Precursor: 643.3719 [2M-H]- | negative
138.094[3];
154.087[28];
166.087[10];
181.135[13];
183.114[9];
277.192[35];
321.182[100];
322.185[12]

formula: C17H26N2O4
fragments: 321.182 C17H25N2O4-, 277.192 C16H25N2O2-, 183.114 C9H15N2O2-, 181.135 C10H17N2O-, 166.087 C9H12NO2-, 154.087 C8H12NO2-
groups: carboxylic acid; amide; piperidine
smiles: CC(NC(=O)C1CCCC1)C(=O)N1CCC2(CC1)CC2C(=O)O
instrument: Bruker timsTOF Pro 2
collision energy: 60 eV
ccs: 260.7
